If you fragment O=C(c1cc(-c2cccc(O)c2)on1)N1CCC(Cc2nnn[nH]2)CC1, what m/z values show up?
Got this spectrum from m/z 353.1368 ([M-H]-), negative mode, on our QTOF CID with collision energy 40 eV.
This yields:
large, > 30 %: [160.041 [C9H6NO2-], 186.020 [C10H4NO3-]]
medium, 5–30 %: [65.998 [C3NO-], 93.035 [C6H5O-], 117.022, 118.030, 131.037, 142.029 [C9H4NO-], 159.033, 166.110 [C7H12N5-]]
small, ≤ 5 %: [138.104 [C7H12N3-], 158.025 [C9H4NO2-]]
Ion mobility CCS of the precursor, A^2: 176.2
